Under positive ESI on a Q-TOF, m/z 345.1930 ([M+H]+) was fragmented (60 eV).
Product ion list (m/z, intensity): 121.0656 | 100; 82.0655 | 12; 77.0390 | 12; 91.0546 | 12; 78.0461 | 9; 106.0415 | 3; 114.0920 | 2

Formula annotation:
C18H24N4O3
Inferred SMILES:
COc1ccc(Cn2ccc(NC(=O)C3CC(OC)CN3C)n2)cc1
